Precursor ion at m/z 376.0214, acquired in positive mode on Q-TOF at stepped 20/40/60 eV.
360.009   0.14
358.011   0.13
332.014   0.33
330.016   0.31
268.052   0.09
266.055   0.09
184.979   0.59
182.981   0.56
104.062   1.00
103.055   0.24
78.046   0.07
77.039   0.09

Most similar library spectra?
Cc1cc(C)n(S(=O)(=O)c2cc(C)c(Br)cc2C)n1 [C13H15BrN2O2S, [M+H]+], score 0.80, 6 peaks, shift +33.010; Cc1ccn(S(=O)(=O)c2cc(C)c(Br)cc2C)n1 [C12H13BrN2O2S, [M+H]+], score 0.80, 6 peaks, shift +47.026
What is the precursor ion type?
[M+H]+
Molecular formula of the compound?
C14H18BrNO4S
What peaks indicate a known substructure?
77.039 = phenyl
Propose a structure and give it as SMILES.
O=C(O)C1CCCN(S(=O)(=O)CCc2ccccc2Br)C1
